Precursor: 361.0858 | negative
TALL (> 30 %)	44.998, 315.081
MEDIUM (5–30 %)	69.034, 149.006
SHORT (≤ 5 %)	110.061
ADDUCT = [M+HCOO]-
FORMULA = C16H16N2O3S
FRAGMENTS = 315.081 C16H15N2O3S-; 149.006 C8H5OS-; 110.061 C6H8NO-; 69.034 C4H5O-
SMILES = Cc1noc(C)c1CC(=O)NCc1cc(-c2ccco2)cs1
INSTRUMENT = Orbitrap ID-X
COLLISION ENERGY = merged NCE 15/20/60
